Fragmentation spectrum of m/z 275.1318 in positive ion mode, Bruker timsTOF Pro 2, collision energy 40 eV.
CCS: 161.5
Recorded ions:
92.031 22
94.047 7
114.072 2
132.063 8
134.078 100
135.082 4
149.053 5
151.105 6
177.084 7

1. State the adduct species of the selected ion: [M+H]+
2. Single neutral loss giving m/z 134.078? C5H7N3O2
3. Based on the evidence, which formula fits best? C11H16F2N4O2
4. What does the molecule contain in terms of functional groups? tertiary amine, urea, pyrrolidine
5. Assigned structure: Cc1nocc1NC(=O)NC1CCN(CC(F)F)C1
